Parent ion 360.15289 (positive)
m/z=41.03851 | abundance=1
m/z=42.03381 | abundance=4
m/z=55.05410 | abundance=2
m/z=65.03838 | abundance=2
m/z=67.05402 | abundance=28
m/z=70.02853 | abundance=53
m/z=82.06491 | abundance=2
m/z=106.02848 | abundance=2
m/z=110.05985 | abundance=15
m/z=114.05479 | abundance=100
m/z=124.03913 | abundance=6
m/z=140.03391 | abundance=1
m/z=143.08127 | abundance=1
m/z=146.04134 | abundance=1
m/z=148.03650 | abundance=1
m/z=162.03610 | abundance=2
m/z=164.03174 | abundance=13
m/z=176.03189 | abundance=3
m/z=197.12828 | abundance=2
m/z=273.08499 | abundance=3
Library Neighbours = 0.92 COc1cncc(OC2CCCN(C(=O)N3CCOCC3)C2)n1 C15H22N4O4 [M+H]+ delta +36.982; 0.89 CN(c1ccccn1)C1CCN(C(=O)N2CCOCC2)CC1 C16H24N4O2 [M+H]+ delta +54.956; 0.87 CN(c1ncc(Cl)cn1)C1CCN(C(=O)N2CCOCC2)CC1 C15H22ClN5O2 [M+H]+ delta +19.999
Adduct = [M+H]+
Formula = C16H20F3N3O3
Fragments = 164.03174 C6H5F3NO+; 114.05479 C5H8NO2+; 110.05985 C6H8NO+; 70.02853 C3H4NO+; 67.05402 C5H7+
Smiles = O=C(N1CCOCC1)N1CCC(COc2cccc(C(F)(F)F)n2)C1
Instrument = Orbitrap ID-X
Collision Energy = NCE 60%
